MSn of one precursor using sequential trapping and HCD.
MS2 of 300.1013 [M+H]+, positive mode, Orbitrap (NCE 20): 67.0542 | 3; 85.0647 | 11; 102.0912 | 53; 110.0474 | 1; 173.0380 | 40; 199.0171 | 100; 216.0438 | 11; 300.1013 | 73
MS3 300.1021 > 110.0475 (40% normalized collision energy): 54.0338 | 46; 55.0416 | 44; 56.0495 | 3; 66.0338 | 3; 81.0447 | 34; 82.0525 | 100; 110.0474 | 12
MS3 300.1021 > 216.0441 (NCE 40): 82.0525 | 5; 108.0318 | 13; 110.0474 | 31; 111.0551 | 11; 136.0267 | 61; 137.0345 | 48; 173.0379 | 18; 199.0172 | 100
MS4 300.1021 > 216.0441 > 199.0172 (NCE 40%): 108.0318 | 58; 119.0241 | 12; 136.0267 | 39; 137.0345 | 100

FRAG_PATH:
C12H18N3O4S+ -(C7H12NO3S)-> C5H6N2O+
C12H18N3O4S+ -(C5H8O)-> C7H10N3O3S+ -(H3N)-> C7H7N2O3S+
Q: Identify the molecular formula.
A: C12H17N3O4S
Q: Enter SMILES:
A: CS(=O)(=O)c1ccc(NC(=O)NC2CCOCC2)cn1
